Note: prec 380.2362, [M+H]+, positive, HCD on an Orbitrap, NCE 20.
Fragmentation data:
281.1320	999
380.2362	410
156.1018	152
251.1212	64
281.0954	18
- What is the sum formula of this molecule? C20H33N3O2S
- Report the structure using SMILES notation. CC1CCN(C(CNC(=O)N2CCC(O)C(C)(C)C2)c2cccs2)CC1
